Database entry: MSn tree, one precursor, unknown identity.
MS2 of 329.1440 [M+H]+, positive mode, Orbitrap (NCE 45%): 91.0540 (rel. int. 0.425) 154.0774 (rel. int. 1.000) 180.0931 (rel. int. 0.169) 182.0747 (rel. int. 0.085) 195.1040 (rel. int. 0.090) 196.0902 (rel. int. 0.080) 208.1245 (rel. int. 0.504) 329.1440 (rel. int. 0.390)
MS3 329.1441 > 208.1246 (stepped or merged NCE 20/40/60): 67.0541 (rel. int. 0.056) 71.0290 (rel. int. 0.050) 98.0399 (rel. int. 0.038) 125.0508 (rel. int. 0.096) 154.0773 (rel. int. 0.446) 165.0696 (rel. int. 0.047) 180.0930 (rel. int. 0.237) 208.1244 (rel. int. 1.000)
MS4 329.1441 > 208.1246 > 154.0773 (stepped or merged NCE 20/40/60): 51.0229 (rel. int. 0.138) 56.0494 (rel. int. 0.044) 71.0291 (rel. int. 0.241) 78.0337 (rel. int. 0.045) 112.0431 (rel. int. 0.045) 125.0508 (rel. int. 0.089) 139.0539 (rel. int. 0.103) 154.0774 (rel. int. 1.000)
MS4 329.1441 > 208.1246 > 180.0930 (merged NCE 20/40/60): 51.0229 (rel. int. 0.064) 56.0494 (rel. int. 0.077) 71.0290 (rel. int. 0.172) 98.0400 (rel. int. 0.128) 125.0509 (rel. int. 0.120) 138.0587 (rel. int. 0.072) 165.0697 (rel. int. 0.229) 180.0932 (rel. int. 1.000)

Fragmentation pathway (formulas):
C14H22FN4O2S+ -(C3H7NO2S)-> C11H15FN3+ -(C4H6)-> C7H9FN3+
C14H22FN4O2S+ -(C3H7NO2S)-> C11H15FN3+ -(C2H4)-> C9H11FN3+
Formula: C14H21FN4O2S
Smiles: CCc1ncnc(N2CCC(NS(=O)(=O)C3CC3)CC2)c1F
